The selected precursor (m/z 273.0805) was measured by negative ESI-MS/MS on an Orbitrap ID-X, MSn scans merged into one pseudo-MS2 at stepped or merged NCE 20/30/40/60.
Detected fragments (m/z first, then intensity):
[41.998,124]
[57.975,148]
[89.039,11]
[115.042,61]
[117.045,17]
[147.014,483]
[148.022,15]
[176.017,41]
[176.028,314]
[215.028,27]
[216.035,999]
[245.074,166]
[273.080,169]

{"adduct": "[M-H]-", "candidate_formulas": "C12H16ClFN2O2 (-2.4 ppm), C13H14N4OS (-3.9 ppm), C7H13F3N4O4 (-4.1 ppm); 17 CHNOPSFCl formulas within 5 ppm", "formula": "C13H14N4OS", "fragments": "245.074 C13H13N2OS-; 216.035 C11H8N2OS-; 176.028 C8H6N3S-; 41.998 CNO-", "groups": "amide; secondary amine; benzene ring; pyrrolidine", "smiles": "O=C(Nc1snnc1-c1ccccc1)C1CCCN1"}
